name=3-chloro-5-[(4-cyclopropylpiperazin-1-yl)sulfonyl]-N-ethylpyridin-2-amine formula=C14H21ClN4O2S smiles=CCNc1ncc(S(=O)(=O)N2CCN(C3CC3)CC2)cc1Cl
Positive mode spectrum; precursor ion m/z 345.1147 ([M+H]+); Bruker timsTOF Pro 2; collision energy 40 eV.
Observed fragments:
262.0420; 1000 (C9H13ClN3O2S+) / 155.0379; 606 / 171.0330; 490 / 154.0305; 407 / 288.0577; 400 (C11H15ClN3O2S+) / 181.0534; 260 / 260.0261; 234 (C9H11ClN3O2S+) / 180.0458; 198 / 197.0488; 191 / 234.0113; 173 / 302.0653; 101 / 218.9997; 95 (C7H8ClN2O2S+) / 84.0813; 92 (C5H10N+) / 287.0382; 69 (C10H12ClN4O2S+) / 153.0223; 61 / 119.0619; 52 / 170.0248; 51 / 128.0270; 46 / 145.0762; 42 / 139.0071; 30
Collision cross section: 182.5
